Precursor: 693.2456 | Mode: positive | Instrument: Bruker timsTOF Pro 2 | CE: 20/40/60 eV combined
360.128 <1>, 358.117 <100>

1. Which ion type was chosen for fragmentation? [2M+Na]+
2. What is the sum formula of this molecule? C19H17N3O3
